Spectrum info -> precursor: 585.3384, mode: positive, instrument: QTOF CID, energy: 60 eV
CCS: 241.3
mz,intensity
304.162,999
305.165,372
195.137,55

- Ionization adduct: [2M+Na]+
- Which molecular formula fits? C14H23N3O3
- Suggested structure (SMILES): CCOC1CC(O)(CNC(=O)c2cnn(C)c2)C1(C)C
